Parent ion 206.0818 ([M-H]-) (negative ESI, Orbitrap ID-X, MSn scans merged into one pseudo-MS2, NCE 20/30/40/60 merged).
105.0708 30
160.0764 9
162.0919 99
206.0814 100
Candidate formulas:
C9H15F2NS (-1.2 ppm), C6H14ClN5O (+1.9 ppm), C11H13NO3 (-2.3 ppm), C5H14N5O2P (+2.7 ppm)
Candidate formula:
C11H13NO3
Substructure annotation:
carboxylic acid, amide, benzene ring
Structure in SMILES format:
Cc1ccc(C(=O)NCC(=O)O)cc1C
Title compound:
3,4-Dimethylhippuric acid
